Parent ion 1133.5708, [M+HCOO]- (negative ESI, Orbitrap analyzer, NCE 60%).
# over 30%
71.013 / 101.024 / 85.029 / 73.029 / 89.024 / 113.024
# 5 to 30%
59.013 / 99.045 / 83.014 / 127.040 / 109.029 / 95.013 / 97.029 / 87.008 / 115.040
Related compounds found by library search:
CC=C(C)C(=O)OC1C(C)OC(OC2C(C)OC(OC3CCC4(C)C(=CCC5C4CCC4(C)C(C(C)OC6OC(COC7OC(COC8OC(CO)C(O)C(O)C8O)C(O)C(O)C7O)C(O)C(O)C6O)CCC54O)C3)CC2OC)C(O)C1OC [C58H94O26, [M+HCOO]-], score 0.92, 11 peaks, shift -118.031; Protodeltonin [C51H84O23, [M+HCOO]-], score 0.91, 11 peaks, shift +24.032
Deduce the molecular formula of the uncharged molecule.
C54H88O22
Compound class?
Lipids and lipid-like molecules > Prenol lipids > Terpene glycosides
Top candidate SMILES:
CC1OC(OC2C(OC3CCC4(C)C(CCC5(C)C4C=CC46OCC7(CCC(C)(C)CC74)C(OC4OC(C)C(O)C(O)C4O)CC56C)C3(C)CO)OC(CO)C(O)C2OC2OC(CO)C(O)C(O)C2O)C(O)C(O)C1O
